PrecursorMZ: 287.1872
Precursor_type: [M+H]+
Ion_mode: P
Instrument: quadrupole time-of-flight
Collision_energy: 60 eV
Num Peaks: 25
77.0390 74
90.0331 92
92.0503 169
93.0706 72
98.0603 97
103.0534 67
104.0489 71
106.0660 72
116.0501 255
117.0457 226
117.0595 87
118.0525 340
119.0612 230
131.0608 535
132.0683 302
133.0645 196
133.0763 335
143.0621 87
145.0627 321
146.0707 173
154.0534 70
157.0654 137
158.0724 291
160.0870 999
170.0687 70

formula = C16H22N4O
smiles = CC(C)(C)C(=O)N1CCN(c2cccc3[nH]ncc23)CC1
name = 1-[4-(1H-indazol-4-yl)piperazin-1-yl]-2,2-dimethylpropan-1-one
